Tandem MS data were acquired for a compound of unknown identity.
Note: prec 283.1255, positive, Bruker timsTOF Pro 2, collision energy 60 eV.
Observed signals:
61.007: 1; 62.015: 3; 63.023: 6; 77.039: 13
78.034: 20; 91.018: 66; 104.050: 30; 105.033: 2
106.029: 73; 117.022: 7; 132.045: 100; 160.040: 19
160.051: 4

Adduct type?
[M+H]+
Precursor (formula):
C14H17F2N2O2+
Fragmentation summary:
160.040 C9H6NO2+; 132.045 C8H6NO+; 104.050 C7H6N+; 78.034 C5H4N+; 77.039 C6H5+
Label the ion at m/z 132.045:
C8H6NO+
Precursor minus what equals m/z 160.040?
C5H11F2N
Candidate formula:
C14H16F2N2O2
Calculate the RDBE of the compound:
7
Which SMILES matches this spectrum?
c1(C(=O)N(CC(F)F)C(C)C)cccc2oc(C)nc12
